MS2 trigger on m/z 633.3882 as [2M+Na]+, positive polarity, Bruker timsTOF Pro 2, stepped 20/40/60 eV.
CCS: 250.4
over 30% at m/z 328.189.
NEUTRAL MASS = 305.1991
FORMULA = C18H27NO3
